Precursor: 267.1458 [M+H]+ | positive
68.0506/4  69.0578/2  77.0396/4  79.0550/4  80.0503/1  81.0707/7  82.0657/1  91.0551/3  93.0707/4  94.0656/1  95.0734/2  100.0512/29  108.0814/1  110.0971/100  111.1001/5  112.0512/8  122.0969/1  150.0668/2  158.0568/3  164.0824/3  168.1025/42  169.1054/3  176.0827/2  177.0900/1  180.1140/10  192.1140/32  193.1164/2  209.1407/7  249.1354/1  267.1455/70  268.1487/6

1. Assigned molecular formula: C12H18N4O3
2. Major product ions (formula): 192.1140 C10H14N3O+, 168.1025 C9H14NO2+, 110.0971 C7H12N+
3. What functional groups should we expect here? amide; alcohol; pyrrolidine
4. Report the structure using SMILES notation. C(O)C(=O)N1CCC(C2CC2)C1c1n[nH]c(=O)n1C
5. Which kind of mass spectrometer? Bruker timsTOF Pro 2
6. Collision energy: stepped 20/40/60 eV
7. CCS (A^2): 159.1
